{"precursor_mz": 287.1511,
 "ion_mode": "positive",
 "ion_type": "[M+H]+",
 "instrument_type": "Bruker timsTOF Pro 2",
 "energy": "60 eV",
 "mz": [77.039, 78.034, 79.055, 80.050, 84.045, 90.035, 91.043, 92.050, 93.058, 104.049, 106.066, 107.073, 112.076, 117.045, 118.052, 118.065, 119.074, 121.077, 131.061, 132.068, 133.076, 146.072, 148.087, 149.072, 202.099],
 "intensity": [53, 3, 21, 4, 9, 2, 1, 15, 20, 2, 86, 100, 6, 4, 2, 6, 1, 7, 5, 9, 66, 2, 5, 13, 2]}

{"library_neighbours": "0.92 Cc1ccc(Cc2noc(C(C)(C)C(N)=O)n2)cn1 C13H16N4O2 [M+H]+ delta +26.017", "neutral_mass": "286.1430", "formula": "C15H18N4O2", "fragments": "149.072 C8H9N2O+, 112.076 C6H10NO+, 107.073 C7H9N+, 106.066 C7H8N+, 93.058 C6H7N+, 92.050 C6H6N+, 84.045 C4H6NO+, 77.039 C6H5+", "rdbe": "9", "smiles": "CCN1CC(c2nc(Cc3ccc(C)nc3)no2)CC1=O"}
